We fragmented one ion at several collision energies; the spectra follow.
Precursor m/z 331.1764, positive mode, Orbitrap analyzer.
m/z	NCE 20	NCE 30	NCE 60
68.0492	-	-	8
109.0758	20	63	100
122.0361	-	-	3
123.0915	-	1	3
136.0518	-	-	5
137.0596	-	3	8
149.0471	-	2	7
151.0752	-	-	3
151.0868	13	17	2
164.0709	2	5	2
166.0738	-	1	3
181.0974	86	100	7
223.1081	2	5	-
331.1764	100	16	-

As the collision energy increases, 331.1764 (C17H23N4O3+) gives way to 109.0758 (C6H9N2+) as the dominant ion.
In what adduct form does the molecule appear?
[M+H]+
Formula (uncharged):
C17H22N4O3
Propose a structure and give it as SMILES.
COc1cccc(C=NNC(=O)CCc2c(C)n[nH]c2C)c1OC
